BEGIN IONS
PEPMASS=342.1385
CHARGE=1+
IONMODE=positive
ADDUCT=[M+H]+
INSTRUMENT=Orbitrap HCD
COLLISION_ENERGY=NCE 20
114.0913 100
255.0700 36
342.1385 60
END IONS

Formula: C17H19N5OS
Neutral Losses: C4H9NO (morpholine) to 255.0700
Smiles: c1ccc(-c2cc(SCCN3CCOCC3)n3ncnc3n2)cc1
